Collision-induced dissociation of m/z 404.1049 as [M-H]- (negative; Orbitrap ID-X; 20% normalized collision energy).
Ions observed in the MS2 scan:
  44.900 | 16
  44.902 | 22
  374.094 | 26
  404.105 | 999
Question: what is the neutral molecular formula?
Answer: C19H17F2N3O5
Question: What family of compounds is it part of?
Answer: Pyridines and derivatives / Pyridinecarboxylic acids and derivatives
Question: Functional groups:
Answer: amide, lactam, benzene ring, pyridine, aryl fluoride
Question: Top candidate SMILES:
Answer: c1(C(=O)NCc2ccc(F)cc2F)cn2c(c(O)c1=O)C(=O)N1C(C)COC1C2
Question: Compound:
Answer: Cabotegravir
